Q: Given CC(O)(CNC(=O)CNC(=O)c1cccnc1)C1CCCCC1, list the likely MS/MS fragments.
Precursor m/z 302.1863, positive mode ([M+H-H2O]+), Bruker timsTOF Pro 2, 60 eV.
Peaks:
# Big peaks
78.0343 [C5H4N+], 81.0701 [C6H9+], 106.0290 [C6H4NO+]
# Mid-size peaks
67.0545 [C5H7+], 79.0546 [C6H7+], 107.0608 [C6H7N2+], 108.0448 [C6H6NO+], 135.0559 [C7H7N2O+]
# Small peaks
77.0394, 80.0503 [C5H6N+], 117.0448 [C7H5N2+]
Collision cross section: 177.5
